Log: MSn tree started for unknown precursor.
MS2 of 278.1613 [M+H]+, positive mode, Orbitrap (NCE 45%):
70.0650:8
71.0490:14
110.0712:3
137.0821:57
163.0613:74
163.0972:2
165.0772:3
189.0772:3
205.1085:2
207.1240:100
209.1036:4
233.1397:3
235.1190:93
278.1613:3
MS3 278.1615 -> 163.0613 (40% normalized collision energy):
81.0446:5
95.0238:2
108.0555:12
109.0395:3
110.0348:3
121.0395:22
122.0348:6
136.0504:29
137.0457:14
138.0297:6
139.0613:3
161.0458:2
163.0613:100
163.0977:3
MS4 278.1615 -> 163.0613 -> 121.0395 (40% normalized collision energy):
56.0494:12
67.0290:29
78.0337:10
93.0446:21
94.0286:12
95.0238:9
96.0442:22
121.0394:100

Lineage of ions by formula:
C13H20N5O2+ -(C6H13NO)-> C7H7N4O+ -(CH2N2)-> C6H5N2O+
- Formula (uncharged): C13H19N5O2
- SMILES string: O=C(Nc1cnc(N2CCNCC2)nc1)C1CCCO1
